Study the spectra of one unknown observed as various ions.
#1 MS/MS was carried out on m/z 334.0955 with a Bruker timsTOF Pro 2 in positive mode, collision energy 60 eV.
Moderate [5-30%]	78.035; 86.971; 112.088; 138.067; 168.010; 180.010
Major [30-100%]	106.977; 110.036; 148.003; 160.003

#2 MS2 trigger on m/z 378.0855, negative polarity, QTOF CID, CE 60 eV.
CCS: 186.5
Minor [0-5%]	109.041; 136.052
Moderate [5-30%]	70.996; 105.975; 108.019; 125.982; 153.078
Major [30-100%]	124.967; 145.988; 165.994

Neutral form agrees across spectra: 333.0882 from 334.0955 as [M+H]+; 333.0873 from 378.0855 as [M+HCOO]-.
1. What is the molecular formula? C12H14F3N5OS
2. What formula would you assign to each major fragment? from the [M+HCOO]- precursor, 165.994 C5H3F3NS-; 145.988 C5H2F2NS-; 125.982 C5HFNS-; 108.019 C4H2N3O-; 105.975 C5NS-
3. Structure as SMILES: CCn1cc(NC(=O)NCCc2nc(C(F)(F)F)cs2)cn1
